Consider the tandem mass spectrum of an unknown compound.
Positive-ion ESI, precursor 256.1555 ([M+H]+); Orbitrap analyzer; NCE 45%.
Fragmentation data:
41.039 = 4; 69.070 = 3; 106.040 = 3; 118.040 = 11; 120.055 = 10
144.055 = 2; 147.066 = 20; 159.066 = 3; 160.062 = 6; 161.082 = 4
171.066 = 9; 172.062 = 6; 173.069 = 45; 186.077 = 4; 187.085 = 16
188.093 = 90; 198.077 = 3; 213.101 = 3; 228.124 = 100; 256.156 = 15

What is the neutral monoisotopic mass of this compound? 255.1484
Precursor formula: C14H18N5+
Assigned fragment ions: 228.124 C12H14N5+; 188.093 C9H10N5+; 187.085 C9H9N5+; 173.069 C8H7N5+; 171.066 C9H7N4+
Suggest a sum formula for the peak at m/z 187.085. C9H9N5+
Annotated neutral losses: C2H4 (ethylene) to 228.124
Elemental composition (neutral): C14H17N5
Degrees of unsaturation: 9
What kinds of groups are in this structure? aniline nitrogen; nitrile; pyridine; pyrazole
Structure, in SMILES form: C1CCC1CNc1nc2c(cc1C#N)c(C)nn2C
